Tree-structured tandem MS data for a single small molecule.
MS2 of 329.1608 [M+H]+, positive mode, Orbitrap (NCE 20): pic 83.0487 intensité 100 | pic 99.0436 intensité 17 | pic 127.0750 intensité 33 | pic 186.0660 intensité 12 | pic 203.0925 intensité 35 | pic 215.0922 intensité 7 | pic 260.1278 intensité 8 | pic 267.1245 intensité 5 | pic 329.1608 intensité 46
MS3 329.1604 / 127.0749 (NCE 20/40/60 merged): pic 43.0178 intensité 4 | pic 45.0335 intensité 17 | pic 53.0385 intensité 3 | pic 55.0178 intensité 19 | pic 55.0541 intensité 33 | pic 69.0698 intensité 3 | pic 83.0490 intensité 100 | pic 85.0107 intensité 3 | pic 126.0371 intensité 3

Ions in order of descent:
C17H21N4O3+, minus C10H10N4O gives C7H11O2+
formula: C17H20N4O3
class: Organoheterocyclic compounds > Piperidines
smiles: O=C(c1cccc(Cn2cncn2)c1)N1CCC2(CC1)OCCO2
name: 8-{3-[(1H-1,2,4-TRIAZOL-1-YL)METHYL]BENZOYL}-1,4-DIOXA-8-AZASPIRO[4.5]DECANE
